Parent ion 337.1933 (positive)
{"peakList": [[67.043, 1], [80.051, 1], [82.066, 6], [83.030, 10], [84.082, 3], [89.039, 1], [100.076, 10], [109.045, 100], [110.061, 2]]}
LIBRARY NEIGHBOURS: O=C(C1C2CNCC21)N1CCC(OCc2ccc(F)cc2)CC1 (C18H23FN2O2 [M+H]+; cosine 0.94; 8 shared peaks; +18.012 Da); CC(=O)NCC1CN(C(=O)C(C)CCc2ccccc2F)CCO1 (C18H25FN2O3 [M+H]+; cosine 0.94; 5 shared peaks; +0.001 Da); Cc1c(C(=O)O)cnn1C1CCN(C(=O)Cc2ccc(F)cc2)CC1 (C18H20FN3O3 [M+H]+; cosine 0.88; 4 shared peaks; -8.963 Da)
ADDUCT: [M+H]+
CANDIDATE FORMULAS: C17H30ClFO3 (-2.2 ppm), C18H25FN2O3 (+3.3 ppm), C14H24N8S (+4.6 ppm), C23H25FO (-8.7 ppm), C16H25ClN6 (+9.2 ppm); 33 CHNOPSFCl formulas within 10 ppm
FORMULA: C18H25FN2O3
PRECURSOR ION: C18H26FN2O3+
FRAGMENTS: 109.045 C7H6F+; 100.076 C5H10NO+; 84.082 C5H10N+; 82.066 C5H8N+
RDBE: 7
SMILES: O=C(N1CCC(OCc2ccc(F)cc2)CC1)C1(O)CCCNC1
INSTRUMENT: Bruker timsTOF Pro 2
COLLISION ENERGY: 60 eV
CCS: 174.8
